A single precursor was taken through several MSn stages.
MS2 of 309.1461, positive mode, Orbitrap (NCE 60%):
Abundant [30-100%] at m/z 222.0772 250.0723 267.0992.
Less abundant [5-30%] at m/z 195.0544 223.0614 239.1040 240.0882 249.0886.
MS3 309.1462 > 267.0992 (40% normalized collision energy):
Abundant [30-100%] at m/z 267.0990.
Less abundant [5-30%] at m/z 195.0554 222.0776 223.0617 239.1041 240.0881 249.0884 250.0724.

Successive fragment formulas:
C16H17N6O+ -(C3H6)-> C13H11N6O+
{"adduct": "[M+H]+", "formula": "C16H16N6O", "smiles": "CC(C)n1nc(-c2cc3cc(O)ccc3[nH]2)c2c(N)ncnc21"}
